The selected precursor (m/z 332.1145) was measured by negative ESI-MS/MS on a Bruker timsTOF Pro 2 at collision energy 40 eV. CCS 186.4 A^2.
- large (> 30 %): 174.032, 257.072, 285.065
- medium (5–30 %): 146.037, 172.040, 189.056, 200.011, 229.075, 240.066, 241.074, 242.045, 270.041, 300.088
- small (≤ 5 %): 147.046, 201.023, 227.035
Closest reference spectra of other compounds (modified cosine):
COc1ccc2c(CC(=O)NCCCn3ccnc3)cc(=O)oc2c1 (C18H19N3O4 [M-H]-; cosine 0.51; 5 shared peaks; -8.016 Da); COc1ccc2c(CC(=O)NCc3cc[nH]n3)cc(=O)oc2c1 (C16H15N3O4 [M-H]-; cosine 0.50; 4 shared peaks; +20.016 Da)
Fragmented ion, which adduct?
[M-H]-
Possible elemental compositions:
C17H19NO6 (+1.6 ppm), C15H18F3NO4 (+9.0 ppm), C10H20ClN9S (-9.9 ppm); 59 CHNOPSFCl formulas within 10 ppm
Molecular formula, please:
C17H19NO6
Product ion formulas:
300.088 C16H14NO5-; 285.065 C15H11NO5-; 257.072 C14H11NO4-; 200.011 C11H4O4-; 189.056 C11H9O3-; 174.032 C10H6O3-; 172.040 C10H6NO2-; 146.037 C9H6O2-
In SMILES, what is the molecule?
COC(=O)C(C)(C)NC(=O)Cc1cc(=O)oc2cc(OC)ccc12
